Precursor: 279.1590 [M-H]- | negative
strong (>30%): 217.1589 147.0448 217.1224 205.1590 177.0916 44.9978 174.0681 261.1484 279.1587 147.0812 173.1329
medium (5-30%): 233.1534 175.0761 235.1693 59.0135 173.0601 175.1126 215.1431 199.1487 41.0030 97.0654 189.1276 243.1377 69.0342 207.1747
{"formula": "C16H24O4", "instrument": "Orbitrap ID-X", "collision_energy": "45% (normalized)"}
